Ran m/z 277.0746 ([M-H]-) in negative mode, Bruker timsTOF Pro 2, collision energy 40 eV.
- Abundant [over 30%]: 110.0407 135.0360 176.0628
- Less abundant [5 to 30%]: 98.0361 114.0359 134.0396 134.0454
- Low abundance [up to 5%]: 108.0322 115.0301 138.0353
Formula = C12H11FN4O3
Groups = carboxylic acid, amide, benzene ring, aryl fluoride
Smiles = Cc1nc(C(=O)NCC(=O)O)nn1-c1ccc(F)cc1
